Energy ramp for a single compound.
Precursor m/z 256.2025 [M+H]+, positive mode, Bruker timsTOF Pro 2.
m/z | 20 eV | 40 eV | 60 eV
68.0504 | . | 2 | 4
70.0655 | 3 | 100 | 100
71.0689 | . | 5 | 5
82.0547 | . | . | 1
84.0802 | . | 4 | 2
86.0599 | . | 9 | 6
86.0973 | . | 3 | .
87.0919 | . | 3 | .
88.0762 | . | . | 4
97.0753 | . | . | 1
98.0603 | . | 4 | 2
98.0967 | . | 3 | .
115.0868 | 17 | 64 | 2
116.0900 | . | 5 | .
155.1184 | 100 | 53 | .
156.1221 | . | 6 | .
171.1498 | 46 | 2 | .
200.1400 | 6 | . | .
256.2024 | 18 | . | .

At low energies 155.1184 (C8H15N2O+) dominates the spectrum; 70.0655 (C4H8N+) does so at high energies.
Anyone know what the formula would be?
C13H25N3O2
Name:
N-tert-butyl-2-{[(cyclopropylcarbamoyl)methyl](ethyl)amino}acetamide
Resolved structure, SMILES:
CCN(CC(=O)NC1CC1)CC(=O)NC(C)(C)C
